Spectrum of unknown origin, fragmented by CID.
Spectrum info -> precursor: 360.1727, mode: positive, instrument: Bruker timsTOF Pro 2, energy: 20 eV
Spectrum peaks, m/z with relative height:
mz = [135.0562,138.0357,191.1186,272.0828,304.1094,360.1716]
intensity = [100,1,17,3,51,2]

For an [M+H]+ ion, the uncharged species has mass 360.1727 - 1.0073 = 359.1654 Da.
formula_candidates=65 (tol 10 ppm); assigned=C19H22FN3O3; error=+2.5 ppm; rdbe=10
What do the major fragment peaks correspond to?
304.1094 C15H15FN3O3+, loss of butene (C4H8)
272.0828 C14H11FN3O2+, loss of C5H12O
Possible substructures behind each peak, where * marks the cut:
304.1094 *n1nc(C(=O)Nc2cc(C(=O)OC)ccc2F)cc1C1CC1
272.0828 *C(=O)c1ccc(F)c(NC(=O)c2cc(C3CC3)n(*)n2)c1
Pretty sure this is COC(=O)c1ccc(F)c(NC(=O)c2cc(C3CC3)n(C(C)(C)C)n2)c1 - formula checks out as C19H22FN3O3.
